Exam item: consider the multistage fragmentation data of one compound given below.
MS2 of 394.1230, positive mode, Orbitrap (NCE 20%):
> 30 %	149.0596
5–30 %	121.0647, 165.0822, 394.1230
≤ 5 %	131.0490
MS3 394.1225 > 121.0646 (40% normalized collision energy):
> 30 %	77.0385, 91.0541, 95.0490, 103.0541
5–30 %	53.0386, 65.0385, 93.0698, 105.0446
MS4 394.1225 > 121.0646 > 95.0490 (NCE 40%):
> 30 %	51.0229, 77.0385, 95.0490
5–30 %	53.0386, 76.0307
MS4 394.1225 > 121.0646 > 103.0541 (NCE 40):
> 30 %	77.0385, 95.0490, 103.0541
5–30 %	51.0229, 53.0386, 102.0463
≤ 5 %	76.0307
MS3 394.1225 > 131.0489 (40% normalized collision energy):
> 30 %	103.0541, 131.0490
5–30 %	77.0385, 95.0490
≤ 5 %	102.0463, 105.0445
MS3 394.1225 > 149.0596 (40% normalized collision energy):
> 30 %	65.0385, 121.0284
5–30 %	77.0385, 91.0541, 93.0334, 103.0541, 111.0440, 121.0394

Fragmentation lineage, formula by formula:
C18H21FN3O4S+ -(C10H12FN3O3S)-> C8H9O+ -(C2H2)-> C6H7O+
C18H21FN3O4S+ -(C10H12FN3O3S)-> C8H9O+ -(H2O)-> C8H7+
C18H21FN3O4S+ -(C9H14FN3O3S)-> C9H7O+
C18H21FN3O4S+ -(C9H12FN3O2S)-> C9H9O2+
ADDUCT	[M+H]+
FORMULA	C18H20FN3O4S
SMILES	CCOc1ccccc1C(=O)NCCN1c2cc(F)ccc2N(C)S1(=O)=O
